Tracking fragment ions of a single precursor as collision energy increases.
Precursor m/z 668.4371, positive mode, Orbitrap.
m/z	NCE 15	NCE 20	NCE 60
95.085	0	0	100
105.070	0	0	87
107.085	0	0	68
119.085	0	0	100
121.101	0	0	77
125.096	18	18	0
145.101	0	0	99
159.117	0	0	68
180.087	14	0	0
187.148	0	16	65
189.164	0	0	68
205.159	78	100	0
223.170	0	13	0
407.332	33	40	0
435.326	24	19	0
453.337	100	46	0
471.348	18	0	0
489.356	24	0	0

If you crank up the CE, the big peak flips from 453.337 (C30H45O3+) to 119.085 (C9H11+).
Question: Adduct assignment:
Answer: [M+NH4]+
Question: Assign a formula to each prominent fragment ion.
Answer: 489.356 C30H49O5+, 471.348 C30H47O4+, 453.337 C30H45O3+, 435.326 C30H43O2+, 407.332 C29H43O+, 223.170 C14H23O2+, 205.159 C14H21O+, 189.164 C14H21+
Question: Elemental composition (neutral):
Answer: C36H58O10
Question: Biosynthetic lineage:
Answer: Terpenoids; Triterpenoids
Question: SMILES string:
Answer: OCC1OC(OC(=O)C23CCC(C)(C)CC2C2=CCC4C5(C)CC(O)C(O)C(C)(CO)C5CCC4(C)C2(C)CC3)C(O)C(O)C1O
Question: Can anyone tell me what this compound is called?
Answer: Arjunglucoside II
